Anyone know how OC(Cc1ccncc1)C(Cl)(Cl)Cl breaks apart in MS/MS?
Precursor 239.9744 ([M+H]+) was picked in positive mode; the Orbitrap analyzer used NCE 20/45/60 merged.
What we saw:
Ion m/z,INTENSITY
93.0572,100
239.9746,99
203.9981,23
80.0494,17
186.9953,15
140.0262,10
106.0650,9
152.0262,7
